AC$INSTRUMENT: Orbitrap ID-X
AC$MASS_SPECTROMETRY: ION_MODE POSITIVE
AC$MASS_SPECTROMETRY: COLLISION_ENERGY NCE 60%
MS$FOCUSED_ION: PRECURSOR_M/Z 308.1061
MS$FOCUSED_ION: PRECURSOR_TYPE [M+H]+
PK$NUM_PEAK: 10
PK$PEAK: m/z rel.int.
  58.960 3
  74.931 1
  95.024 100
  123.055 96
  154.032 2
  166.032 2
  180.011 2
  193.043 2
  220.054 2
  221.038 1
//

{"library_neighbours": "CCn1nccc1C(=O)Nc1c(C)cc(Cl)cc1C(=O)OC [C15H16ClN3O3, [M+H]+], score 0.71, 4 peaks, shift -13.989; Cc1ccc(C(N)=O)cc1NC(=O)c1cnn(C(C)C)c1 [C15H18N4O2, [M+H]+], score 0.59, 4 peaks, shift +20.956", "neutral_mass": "307.0991", "candidate_formulas": "C14H17N3O3S (-0.8 ppm), C10H20ClF2NO5 (-3.2 ppm), C16H18ClNO3 (+4.2 ppm); 26 CHNOPSFCl formulas within 5 ppm", "formula": "C14H17N3O3S", "smiles": "CCn1cc(C(=O)Nc2sc(C)c(C)c2C(=O)OC)cn1"}
